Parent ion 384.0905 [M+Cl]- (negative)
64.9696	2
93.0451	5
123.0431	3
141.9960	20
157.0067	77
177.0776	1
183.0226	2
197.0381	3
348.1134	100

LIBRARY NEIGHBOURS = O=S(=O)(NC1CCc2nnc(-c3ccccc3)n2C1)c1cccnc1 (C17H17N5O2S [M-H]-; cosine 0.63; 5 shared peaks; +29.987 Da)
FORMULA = C15H19N5O3S
FRAGMENTS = 348.1134 C15H18N5O3S-
GROUPS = sulfonamide, pyridine, pyrrolidine
SMILES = CCOc1nccnc1N1CCC(NS(=O)(=O)c2cccnc2)C1
NAME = N-[1-(3-ETHOXYPYRAZIN-2-YL)PYRROLIDIN-3-YL]PYRIDINE-3-SULFONAMIDE
INSTRUMENT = Orbitrap ID-X
COLLISION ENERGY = NCE 15/20/60 merged
